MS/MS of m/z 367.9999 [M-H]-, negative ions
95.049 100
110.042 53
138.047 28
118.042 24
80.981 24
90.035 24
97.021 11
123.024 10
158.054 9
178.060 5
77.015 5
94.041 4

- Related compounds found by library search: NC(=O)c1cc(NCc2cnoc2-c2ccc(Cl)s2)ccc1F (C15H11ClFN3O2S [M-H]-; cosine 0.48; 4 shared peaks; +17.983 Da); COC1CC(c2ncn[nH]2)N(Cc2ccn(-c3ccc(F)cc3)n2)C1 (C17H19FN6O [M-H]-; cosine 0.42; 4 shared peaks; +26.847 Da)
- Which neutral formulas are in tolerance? C10H13Cl2N5O4S (+1.8 ppm), C11H10F3N3O4S2 (+1.9 ppm), C9H9F6N3O2S2 (+8.5 ppm); 158 CHNOPSFCl formulas within 10 ppm
- MolecularFormula: C11H10F3N3O4S2
- Identify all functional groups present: carboxylic acid; sulfonamide; thiophene; pyrazole; trifluoromethyl
- Name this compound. 5-{[5-methyl-1-(2,2,2-trifluoroethyl)-1H-pyrazol-3-yl]sulfamoyl}thiophene-3-carboxylic acid
- Structure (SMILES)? Cc1cc(NS(=O)(=O)c2cc(C(=O)O)cs2)nn1CC(F)(F)F
- Instrument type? Bruker timsTOF Pro 2
- CE: 60 eV
- CCS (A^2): 164.9
